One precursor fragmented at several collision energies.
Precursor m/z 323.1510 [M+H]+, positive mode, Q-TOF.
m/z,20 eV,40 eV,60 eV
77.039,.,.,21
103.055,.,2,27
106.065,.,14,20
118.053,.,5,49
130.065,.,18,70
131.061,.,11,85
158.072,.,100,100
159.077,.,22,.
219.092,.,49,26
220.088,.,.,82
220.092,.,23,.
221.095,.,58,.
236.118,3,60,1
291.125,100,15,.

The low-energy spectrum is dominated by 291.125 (C17H15N4O+), the high-energy spectrum by 158.072 (C9H8N3+).
Which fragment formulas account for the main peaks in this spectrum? 291.125 C17H15N4O+; 158.072 C9H8N3+; 130.065 C9H8N+; 106.065 C7H8N+; 103.055 C8H7+; 77.039 C6H5+. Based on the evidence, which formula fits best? C18H18N4O2. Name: methyl 2-methyl-5-({[3-(pyridin-3-yl)-1H-pyrazol-4-yl]methyl}amino)benzoate. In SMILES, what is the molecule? COC(=O)c1cc(NCc2c[nH]nc2-c2cccnc2)ccc1C.
